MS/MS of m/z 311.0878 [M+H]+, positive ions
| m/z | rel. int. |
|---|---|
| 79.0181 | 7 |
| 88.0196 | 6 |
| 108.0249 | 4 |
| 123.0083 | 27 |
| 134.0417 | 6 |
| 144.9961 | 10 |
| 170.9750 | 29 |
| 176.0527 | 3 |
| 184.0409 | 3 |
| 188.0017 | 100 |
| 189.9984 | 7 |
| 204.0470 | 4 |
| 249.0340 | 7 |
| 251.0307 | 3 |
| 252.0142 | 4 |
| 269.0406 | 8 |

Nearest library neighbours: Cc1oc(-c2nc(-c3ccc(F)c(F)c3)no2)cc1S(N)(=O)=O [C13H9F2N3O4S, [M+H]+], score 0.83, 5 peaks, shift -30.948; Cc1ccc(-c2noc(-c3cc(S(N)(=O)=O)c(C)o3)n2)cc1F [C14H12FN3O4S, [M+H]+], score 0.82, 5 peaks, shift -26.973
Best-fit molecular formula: C11H16F2N2O4S
Proposed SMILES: CCCN(CC(F)F)C(=O)c1cc(S(N)(=O)=O)c(C)o1
Instrument: Bruker timsTOF Pro 2
Which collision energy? 40 eV
CCS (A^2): 167.9
